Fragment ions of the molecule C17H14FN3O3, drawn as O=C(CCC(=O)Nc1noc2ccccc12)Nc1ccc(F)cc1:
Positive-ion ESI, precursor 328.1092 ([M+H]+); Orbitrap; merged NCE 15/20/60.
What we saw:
> 30 % at m/z 194.061 [C10H9FNO2+]	217.061 [C11H9N2O3+].
5–30 % at m/z 55.018 [C3H3O+]	110.040 [C6H5FN+]	112.056 [C6H7FN+]	135.055 [C7H7N2O+]	138.035 [C7H5FNO+]	147.044	166.066 [C9H9FNO+]	328.109 [C17H15FN3O3+].
≤ 5 % at m/z 138.071 [C8H9FN+]	189.066 [C10H9N2O2+].
